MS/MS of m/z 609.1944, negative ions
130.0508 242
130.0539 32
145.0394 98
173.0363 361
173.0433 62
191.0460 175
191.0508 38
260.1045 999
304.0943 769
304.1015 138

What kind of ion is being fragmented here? [2M-H]-
What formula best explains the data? C14H15N3O5
Formula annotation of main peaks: 304.0943 C14H14N3O5-; 260.1045 C13H14N3O3-; 173.0363 C9H5N2O2-; 145.0394 C8H5N2O-; 130.0508 C5H8NO3-
Predicted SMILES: O=C(O)C1COCCN1C(=O)Cn1c(=O)[nH]c2ccccc21
Instrument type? Bruker timsTOF Pro 2
Collision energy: 40 eV
Collision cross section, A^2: 225.8
